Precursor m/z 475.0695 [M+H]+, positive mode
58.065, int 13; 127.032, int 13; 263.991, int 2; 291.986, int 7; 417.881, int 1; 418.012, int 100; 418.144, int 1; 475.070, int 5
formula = C18H23ClN4O3S3
precursor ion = C18H24ClN4O3S3+
fragments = 418.012 C15H17ClN3O3S3+, 291.986 C10H11ClNO3S2+, 127.032 C5H7N2S+, 58.065 C3H8N+
class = Organoheterocyclic compounds > Piperidines > Piperidinecarboxylic acids and derivatives
groups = amide, tertiary amine, sulfonamide, piperidine, thiophene, thiazole, aryl chloride
smiles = CCN1CCc2nc(NC(=O)C3CCN(S(=O)(=O)c4ccc(Cl)s4)CC3)sc2C1
instrument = Orbitrap ID-X
collision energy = NCE 20%
